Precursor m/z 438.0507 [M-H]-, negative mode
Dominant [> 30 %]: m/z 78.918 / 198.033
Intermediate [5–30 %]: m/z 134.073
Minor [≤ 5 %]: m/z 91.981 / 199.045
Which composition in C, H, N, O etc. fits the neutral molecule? C18H22BrN3O3S. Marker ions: 78.918 = bromide. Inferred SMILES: CNS(=O)(=O)c1ccc(NCC2(c3cccc(Br)c3)CCOCC2)nc1. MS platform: Bruker timsTOF Pro 2. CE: 40 eV. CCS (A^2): 199.7.
